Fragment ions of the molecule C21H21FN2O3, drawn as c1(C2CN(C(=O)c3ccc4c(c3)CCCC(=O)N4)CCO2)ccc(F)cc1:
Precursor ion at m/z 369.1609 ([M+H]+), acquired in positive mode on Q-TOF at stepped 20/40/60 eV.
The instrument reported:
Faint (<5%)	105.058 [C7H7N+] / 117.057 [C8H7N+] / 117.070 [C9H9+] / 118.065 [C8H8N+] / 133.052 [C8H7NO+] / 145.065 [C10H9O+] / 171.045 / 226.102 [C15H13FN+] / 351.152 [C21H20FN2O2+]
Moderate (5-30%)	115.055 [C9H7+] / 116.063 / 132.081 / 144.058 / 160.076 / 282.130 [C18H17FNO+]
Intense (>30%)	188.071 / 369.161 [C21H22FN2O3+]
CCS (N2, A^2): 286.3
